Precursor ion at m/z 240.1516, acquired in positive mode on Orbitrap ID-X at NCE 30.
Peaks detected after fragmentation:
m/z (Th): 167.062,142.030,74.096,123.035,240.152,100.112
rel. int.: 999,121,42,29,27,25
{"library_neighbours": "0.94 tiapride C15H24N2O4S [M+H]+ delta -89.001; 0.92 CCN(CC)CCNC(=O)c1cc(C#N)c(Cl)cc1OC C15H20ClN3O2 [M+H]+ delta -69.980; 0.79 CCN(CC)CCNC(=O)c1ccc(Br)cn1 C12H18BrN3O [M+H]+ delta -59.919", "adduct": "[M+H]+", "formula": "C12H18FN3O", "fragments": "167.062 C8H8FN2O+, 74.096 C4H12N+", "neutral_losses": "C4H11N (diethylamine) to 167.062", "name": "Melanin probe-1", "smiles": "CCN(CC)CCNC(=O)c1ccc(F)cn1"}
